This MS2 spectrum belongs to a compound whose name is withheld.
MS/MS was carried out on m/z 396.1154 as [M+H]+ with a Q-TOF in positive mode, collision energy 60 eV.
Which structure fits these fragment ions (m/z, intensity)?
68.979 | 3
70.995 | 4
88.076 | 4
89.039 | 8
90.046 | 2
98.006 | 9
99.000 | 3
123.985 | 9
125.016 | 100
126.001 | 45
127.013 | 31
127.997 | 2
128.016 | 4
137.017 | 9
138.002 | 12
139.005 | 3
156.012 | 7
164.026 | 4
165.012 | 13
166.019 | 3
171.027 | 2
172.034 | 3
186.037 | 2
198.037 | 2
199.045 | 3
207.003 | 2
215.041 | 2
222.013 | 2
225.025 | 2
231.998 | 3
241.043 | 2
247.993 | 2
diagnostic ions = 125.016 = chlorobenzyl
formula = C18H22ClN3O3S
rdbe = 9
smiles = COCc1ncsc1C(=O)NCC(c1ccc(Cl)cc1)N1CCOCC1
